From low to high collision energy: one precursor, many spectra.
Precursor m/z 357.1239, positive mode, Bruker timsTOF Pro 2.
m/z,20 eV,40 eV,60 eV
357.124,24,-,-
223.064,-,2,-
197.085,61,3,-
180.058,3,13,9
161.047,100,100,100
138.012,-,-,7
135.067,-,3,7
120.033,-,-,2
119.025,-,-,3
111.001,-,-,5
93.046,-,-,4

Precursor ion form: [M+H]+
What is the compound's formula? C17H17ClN6O
Enter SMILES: O=C(Nc1nc2ccccn2n1)NC1CCN(c2cccc(Cl)c2)C1
